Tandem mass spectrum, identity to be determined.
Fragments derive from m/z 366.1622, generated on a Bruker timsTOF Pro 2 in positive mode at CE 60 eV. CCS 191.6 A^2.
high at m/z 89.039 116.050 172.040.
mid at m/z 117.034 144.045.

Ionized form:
[M+H]+
Neutral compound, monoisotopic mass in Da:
365.1540
Suggest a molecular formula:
C21H20FN3O2
Determine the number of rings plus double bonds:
13
Molecular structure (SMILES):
c1cc(F)ccc1NC1CCN(C(=O)c2ccc(-c3cnco3)cc2)CC1
